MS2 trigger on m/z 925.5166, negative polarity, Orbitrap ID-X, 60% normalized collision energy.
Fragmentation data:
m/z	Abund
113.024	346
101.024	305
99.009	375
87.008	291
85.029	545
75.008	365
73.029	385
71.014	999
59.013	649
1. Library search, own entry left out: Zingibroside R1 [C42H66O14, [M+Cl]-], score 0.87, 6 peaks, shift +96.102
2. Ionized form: [M-H]-
3. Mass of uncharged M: 926.5239
4. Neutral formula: C48H78O17
5. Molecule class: Terpene glycosides
6. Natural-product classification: Terpenoids / Triterpenoids / Oleanane triterpenoids
7. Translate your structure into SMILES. CC1OC(OC2C(OC3C(OC4CCC5(C)C(CCC6(C)C5CC=C5C7CC(C)(C)CC(O)C7(C)CCC56C)C4(C)C)OC(C(=O)O)C(O)C3O)OC(CO)C(O)C2O)C(O)C(O)C1O
